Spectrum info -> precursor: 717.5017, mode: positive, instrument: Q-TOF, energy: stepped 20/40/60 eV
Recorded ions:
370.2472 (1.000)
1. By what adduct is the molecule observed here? [2M+Na]+
2. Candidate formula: C20H33N3O2
3. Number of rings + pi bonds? 6
